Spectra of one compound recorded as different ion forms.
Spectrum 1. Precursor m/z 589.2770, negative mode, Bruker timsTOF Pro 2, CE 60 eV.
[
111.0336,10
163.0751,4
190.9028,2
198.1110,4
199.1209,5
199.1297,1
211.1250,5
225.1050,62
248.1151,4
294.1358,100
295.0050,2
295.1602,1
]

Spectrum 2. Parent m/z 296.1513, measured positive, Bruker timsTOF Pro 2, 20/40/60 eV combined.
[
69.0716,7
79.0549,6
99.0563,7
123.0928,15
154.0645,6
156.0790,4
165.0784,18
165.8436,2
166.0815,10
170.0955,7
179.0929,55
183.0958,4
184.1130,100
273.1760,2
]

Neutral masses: 295.1421 from 589.2770 as [2M-H]-; 295.1440 from 296.1513 as [M+H]+.
- From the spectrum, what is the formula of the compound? C16H17N5O
- Can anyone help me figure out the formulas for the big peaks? from the [M+H]+ precursor, 184.1130 C13H14N+; 179.0929 C8H11N4O+; 170.0955 C12H12N+; 165.0784 C7H9N4O+; 69.0716 C5H9+
- Which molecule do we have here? 2-[1-(1H-1,2,3-triazole-4-carbonyl)piperidin-2-yl]-1H-indole
- Elucidated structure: O=C(c1c[nH]nn1)N1CCCCC1c1cc2ccccc2[nH]1
